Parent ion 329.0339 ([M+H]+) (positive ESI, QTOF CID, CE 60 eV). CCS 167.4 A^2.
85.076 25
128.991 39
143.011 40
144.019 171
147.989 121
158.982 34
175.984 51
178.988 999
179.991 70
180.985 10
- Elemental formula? C11H12ClF3N2O2S
- Which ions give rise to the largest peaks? 178.988 C7H3ClF3+, 143.011 C7H2F3+
- Common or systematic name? (3S)-1-[4-chloro-2-(trifluoromethyl)benzenesulfonyl]pyrrolidin-3-amine
- Proposed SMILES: NC1CCN(S(=O)(=O)c2ccc(Cl)cc2C(F)(F)F)C1
